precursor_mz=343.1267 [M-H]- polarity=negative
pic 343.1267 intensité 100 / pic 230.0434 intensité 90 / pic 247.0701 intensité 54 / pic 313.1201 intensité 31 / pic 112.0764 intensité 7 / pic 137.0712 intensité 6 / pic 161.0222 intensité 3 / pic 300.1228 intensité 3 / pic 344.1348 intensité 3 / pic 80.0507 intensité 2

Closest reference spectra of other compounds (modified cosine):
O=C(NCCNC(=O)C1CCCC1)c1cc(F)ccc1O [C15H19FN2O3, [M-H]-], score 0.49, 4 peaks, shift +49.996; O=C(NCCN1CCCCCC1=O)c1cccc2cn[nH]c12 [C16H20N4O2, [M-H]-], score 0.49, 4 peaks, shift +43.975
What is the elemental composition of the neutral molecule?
C16H19F3N2O3
What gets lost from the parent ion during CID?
CH2O (formaldehyde) to 313.1201
What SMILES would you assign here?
CC(NC(=O)NC1C=CC(CO)C1)c1ccc(OC(F)(F)F)cc1
Instrument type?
Bruker timsTOF Pro 2
CE:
20 eV
Collision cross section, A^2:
179.5
